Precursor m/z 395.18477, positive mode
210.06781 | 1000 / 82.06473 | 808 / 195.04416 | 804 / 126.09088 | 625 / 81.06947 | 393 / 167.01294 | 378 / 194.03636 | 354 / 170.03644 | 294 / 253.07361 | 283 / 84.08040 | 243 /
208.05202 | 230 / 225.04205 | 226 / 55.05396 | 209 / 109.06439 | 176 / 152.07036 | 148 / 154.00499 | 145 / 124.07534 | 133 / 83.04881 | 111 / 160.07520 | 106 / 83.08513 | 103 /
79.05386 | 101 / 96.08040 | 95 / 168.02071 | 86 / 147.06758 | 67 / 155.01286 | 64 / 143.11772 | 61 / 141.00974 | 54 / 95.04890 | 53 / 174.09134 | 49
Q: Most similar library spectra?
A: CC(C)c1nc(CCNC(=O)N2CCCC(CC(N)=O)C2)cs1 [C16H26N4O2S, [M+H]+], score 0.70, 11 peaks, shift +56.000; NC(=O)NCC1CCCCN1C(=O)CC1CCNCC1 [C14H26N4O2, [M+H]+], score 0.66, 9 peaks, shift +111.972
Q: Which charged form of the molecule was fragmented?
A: [M+H]+
Q: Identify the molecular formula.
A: C19H27ClN4O3
Q: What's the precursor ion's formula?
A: C19H28ClN4O3+
Q: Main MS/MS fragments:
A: 210.06781 C11H13ClNO+, 126.09088 C7H12NO+, 82.06473 C5H8N+
Q: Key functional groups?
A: amide; methoxy; aniline nitrogen; urea; benzene ring; piperidine; pyrrolidine
Q: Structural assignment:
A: c1cc(Cl)cc(N2CCC(NC(=O)N3CCC(CC(N)=O)CC3)C2)c1OC
Q: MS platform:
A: Orbitrap ID-X
Q: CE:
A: NCE 60
